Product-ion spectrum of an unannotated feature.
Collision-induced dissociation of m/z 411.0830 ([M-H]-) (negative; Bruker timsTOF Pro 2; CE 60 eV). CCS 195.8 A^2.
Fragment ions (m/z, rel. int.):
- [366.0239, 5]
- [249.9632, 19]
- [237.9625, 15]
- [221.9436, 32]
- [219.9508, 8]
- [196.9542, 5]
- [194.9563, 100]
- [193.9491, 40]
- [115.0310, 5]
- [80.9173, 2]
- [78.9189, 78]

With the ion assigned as [M-H]-, the free molecule has mass 411.0830 + 1.0073 = 412.0903.
Elemental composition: C20H21BrN4O, +1.0 ppm, RDBE 12.
Peak-by-peak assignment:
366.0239 C18H13BrN3O-, loss of dimethylamine or ethylamine (C2H7N)
249.9632 C9H5BrN3O-, loss of C11H15N
237.9625 C8H5BrN3O-, loss of C12H15N
221.9436 C8H3BrN2O-, loss of C12H17N2
219.9508 C8H3BrN3-, loss of C12H17NO
194.9563 C7H4BrN2-, loss of C13H16N2O
193.9491 C7H3BrN2-, loss of C13H17N2O
115.0310 C7H3N2-, loss of C13H17BrN2O
78.9189 Br-, loss of C20H20N4O; bromide
Each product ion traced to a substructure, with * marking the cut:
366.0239 *C1(CNC(=O)c2c[nH]c3ncc(Br)cc23)Cc2ccccc2C1
249.9632 *CNC(=O)c1c[nH]c2ncc(Br)cc12
237.9625 *NC(=O)c1c[nH]c2ncc(Br)cc12
221.9436 *C(=O)c1c[nH]c2ncc(Br)cc12
Correct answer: CN(C)C1(CNC(=O)c2c[nH]c3ncc(Br)cc23)Cc2ccccc2C1 with formula C20H21BrN4O
